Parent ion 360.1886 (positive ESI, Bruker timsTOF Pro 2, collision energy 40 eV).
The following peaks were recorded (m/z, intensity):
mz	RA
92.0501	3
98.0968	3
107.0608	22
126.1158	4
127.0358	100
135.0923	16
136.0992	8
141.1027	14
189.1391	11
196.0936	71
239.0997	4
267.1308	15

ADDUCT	[M+H]+
FORMULA	C20H23F2N3O
SMILES	CCN(Cc1ccccn1)C1CCCN(Cc2ccc(F)cc2F)C1=O
